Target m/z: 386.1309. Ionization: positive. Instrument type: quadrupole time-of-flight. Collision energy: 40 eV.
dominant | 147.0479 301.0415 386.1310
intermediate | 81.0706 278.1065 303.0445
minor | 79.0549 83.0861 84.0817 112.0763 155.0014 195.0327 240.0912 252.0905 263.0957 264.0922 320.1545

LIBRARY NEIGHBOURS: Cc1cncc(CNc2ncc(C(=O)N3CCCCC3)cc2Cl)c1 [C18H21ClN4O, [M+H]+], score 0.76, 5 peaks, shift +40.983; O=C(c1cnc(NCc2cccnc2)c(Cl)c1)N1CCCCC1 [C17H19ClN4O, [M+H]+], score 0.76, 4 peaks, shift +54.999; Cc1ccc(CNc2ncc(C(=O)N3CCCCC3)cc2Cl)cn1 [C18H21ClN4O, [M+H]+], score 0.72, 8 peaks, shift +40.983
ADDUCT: [M+H]+
FORMULA: C17H24ClN3O3S
FRAGMENTS: 301.0415 C12H14ClN2O3S+; 278.1065 C14H17ClN3O+; 147.0479 C6H11O2S+
NEUTRAL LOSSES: C5H11N (piperidine) to 301.0415
GROUPS: amide; sulfone; pyridine; piperidine; aryl chloride
SMILES: O=C(c1cnc(NCC2CCCS(=O)(=O)C2)c(Cl)c1)N1CCCCC1
